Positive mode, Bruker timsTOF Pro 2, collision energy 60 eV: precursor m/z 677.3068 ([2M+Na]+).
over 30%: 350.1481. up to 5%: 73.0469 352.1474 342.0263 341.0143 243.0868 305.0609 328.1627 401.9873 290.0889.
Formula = C18H21N3O3
Fragments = 350.1481 C18H21N3NaO3+
Rdbe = 10
